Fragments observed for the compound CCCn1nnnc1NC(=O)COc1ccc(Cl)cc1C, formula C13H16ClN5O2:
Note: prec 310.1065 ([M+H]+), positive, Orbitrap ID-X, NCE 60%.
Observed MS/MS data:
43.0289 131
55.0288 330
84.0553 243
86.0457 139
91.0539 186
99.0424 171
112.0502 171
125.0150 999
127.0306 232
143.0256 113
153.0212 174
155.0256 591
